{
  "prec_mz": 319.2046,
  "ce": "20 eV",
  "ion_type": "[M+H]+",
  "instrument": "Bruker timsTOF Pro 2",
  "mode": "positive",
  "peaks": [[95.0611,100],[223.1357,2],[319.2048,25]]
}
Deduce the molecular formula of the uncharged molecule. C16H23FN6. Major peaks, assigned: 95.0611 C5H7N2+. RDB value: 8. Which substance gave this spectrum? 1-(6-ethyl-5-fluoropyrimidin-4-yl)-4-[(1-methyl-1H-pyrazol-4-yl)methyl]-1,4-diazepane. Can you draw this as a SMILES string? C1CN(c2ncnc(CC)c2F)CCCN1Cc1cnn(C)c1.
